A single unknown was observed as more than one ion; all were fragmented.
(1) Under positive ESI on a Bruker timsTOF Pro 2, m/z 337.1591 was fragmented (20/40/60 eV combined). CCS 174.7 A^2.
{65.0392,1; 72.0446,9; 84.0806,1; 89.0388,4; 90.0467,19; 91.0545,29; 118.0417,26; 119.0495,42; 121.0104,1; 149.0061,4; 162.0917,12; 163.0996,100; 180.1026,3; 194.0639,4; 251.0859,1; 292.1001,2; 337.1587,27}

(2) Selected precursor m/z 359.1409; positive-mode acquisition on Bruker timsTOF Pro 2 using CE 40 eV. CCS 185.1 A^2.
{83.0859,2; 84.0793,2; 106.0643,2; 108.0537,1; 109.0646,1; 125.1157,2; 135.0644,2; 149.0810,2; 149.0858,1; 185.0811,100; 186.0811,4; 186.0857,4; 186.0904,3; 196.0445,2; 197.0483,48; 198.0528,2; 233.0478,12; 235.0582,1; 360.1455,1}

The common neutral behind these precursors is 336.1518 from 337.1591 as [M+H]+, 336.1517 from 359.1409 as [M+Na]+.
Identify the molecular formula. C17H24N2O3S. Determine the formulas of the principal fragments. from the [M+H]+ precursor, 163.0996 C10H13NO+; 119.0495 C8H7O+; 118.0417 C8H6O+; 91.0545 C7H7+; 90.0467 C7H6+. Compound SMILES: C(=O)(CS(=O)Cc1cccc(C(=O)N(C)C)c1)NC1CCCC1.
